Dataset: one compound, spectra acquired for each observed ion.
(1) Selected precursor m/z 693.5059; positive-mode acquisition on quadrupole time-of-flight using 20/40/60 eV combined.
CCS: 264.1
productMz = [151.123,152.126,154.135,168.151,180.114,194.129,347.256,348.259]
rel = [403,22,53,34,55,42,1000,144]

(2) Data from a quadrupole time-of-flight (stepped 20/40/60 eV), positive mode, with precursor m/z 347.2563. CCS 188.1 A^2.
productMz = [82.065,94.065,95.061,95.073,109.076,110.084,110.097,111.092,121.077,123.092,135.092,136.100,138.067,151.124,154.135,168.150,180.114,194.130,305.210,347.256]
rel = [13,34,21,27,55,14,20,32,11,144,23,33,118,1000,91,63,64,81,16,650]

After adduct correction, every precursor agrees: 346.2493 from 693.5059 as [2M+H]+; 346.2490 from 347.2563 as [M+H]+.
What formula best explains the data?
C18H30N6O
Can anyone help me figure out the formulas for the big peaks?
from the [2M+H]+ precursor, 347.256 C18H31N6O+, 194.129 C10H16N3O+, 180.114 C9H14N3O+, 154.135 C8H16N3+, 151.123 C9H15N2+
Structure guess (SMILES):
Cc1nn(C)c(C)c1CC(C)NC(=O)Nc1c(C)nn(C(C)C)c1C
Which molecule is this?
3-[3,5-dimethyl-1-(propan-2-yl)-1H-pyrazol-4-yl]-1-[1-(1,3,5-trimethyl-1H-pyrazol-4-yl)propan-2-yl]urea
